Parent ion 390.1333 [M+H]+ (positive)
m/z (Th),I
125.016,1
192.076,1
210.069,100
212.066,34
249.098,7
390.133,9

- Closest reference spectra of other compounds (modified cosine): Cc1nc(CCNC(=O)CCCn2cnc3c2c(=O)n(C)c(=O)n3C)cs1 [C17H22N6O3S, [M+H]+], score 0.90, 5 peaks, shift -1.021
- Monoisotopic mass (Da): 389.1255
- Formula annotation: C18H20ClN5O3
- Molecular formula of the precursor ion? C18H21ClN5O3+
- Major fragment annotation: 249.098 C11H13N4O3+; 210.069 C11H13ClNO+
- Propose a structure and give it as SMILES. Cn1c(=O)c2c(ncn2CCCC(=O)NCc2cccc(Cl)c2)n(C)c1=O
- Which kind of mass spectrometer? Bruker timsTOF Pro 2
- Which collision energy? 20 eV
- CCS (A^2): 181.3
